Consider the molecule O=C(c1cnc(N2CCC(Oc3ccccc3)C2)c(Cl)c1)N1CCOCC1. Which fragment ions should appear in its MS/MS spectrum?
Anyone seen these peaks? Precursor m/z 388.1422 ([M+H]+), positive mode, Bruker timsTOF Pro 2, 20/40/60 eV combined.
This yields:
m/e  RA  assignment
388.1430  86  C20H23ClN3O3+
301.0744  4  C16H14ClN2O2+
294.1011  100  C14H17ClN3O2+
279.0774  4
266.0695  8  C12H13ClN3O2+
254.0694  5  C11H13ClN3O2+
209.0478  14  C10H10ClN2O+
207.0323  6  C10H8ClN2O+
181.0172  5  C8H6ClN2O+
180.0365  4
173.0713  7  C10H9N2O+
169.0169  4  C7H6ClN2O+
166.0296  3
164.0254  4  C9H7ClN+
145.0763  4  C9H9N2+
114.0555  10  C5H8NO2+
